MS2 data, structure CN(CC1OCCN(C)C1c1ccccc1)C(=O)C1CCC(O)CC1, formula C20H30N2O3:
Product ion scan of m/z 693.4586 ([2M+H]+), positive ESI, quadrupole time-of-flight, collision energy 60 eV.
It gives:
strong (>30%): 190.123 347.233
medium (5-30%): 91.055 98.060 127.075 133.066 164.108 178.142 221.165 329.221
